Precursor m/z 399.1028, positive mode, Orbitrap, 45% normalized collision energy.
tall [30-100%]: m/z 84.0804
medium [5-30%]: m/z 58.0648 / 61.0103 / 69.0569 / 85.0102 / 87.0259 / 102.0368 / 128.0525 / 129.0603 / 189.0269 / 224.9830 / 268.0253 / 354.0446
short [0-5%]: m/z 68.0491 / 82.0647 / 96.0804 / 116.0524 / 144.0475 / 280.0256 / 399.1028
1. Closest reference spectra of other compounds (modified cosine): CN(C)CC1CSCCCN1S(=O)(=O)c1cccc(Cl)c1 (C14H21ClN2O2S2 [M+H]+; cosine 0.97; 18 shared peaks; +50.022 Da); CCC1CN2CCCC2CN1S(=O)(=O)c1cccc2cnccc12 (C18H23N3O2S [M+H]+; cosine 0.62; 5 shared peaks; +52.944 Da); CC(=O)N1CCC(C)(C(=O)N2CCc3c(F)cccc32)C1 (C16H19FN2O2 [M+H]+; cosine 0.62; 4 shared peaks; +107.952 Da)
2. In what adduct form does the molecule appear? [M+H]+
3. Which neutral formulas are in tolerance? C17H16F6O4 (+0.6 ppm), C16H9F3N10 (-2.1 ppm), C15H24FO7PS (-2.3 ppm), C15H21F3N2O3S2 (+2.4 ppm), C13H18F4N6S2 (-3.8 ppm); 104 CHNOPSFCl formulas within 5 ppm
4. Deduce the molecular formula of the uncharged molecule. C15H21F3N2O3S2
5. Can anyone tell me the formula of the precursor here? C15H22F3N2O3S2+
6. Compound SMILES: S1CCCN(S(=O)(=O)c2ccc(OC(F)(F)F)cc2)C(CN(C)C)C1
